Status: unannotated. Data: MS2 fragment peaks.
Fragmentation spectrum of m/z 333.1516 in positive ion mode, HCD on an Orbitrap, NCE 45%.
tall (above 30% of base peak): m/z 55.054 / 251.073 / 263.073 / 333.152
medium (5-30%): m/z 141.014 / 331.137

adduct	[M+H]+
neutral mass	332.1449
precursor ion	C17H19F2N4O+
formula	C17H18F2N4O
smiles	N1(c2ncc(NC(=O)c3cc(F)ccc3F)cn2)CCCCCC1
name	N-[2-(AZEPAN-1-YL)PYRIMIDIN-5-YL]-2,5-DIFLUOROBENZAMIDE
